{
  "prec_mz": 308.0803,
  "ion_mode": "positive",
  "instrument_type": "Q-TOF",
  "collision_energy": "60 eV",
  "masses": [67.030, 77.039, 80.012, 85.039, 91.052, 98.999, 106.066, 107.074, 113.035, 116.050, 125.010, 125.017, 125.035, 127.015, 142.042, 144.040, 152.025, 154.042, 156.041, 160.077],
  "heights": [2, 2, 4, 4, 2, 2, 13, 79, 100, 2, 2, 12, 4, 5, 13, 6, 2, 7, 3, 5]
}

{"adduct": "[M+H]+", "precursor_ion": "C14H15ClN3O3+", "formula": "C14H14ClN3O3", "rdbe": "9", "groups": "amide; benzene ring; aryl chloride", "smiles": "Cc1ccc(NC(=O)CCn2[nH]c(=O)ccc2=O)cc1Cl"}
